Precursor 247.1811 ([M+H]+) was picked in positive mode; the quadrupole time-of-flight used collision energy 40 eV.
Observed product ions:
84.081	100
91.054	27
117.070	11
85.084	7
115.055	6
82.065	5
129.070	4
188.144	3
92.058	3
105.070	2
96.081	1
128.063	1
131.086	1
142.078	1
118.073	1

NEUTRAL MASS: 246.1732
FORMULA: C15H22N2O
PRECURSOR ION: C15H23N2O+
FRAGMENTS: 117.070 C9H9+, 91.054 C7H7+, 84.081 C5H10N+
DIAGNOSTIC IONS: 91.054 = benzyl/tropylium
SMILES: CNC(=O)CN1CCCC1CCc1ccccc1
